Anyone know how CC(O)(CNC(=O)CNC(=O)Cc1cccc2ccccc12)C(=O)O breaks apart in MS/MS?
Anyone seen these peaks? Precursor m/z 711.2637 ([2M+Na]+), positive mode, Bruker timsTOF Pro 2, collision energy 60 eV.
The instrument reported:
266.0810(7) "C16H12NO3+"
305.1266(35) "C17H18N2NaO2+"
321.1212(100) "C17H18N2NaO3+"
331.1051(15) "C18H16N2NaO3+"
349.1161(50) "C18H18N2NaO4+"
367.1263(68) "C18H20N2NaO5+"
